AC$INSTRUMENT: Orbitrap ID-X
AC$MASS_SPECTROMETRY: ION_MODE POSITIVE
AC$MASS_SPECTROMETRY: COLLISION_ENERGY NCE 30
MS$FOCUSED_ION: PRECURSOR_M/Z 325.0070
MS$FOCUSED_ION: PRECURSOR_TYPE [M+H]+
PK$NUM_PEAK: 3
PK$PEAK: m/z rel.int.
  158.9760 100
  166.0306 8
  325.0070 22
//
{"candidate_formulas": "C13H10Cl2N4S (-1.8 ppm), C16H2F6O (-3.9 ppm), C9H5FN8OS2 (-4.5 ppm); 53 CHNOPSFCl formulas within 5 ppm", "formula": "C13H10Cl2N4S", "fragments": "166.0306 C6H6N4S+; 158.9760 C7H5Cl2+", "rdbe": "10", "groups": "thioether; benzene ring; pyrimidine; aryl chloride", "smiles": "Cc1cc(SCc2ccc(Cl)cc2Cl)n2ncnc2n1"}
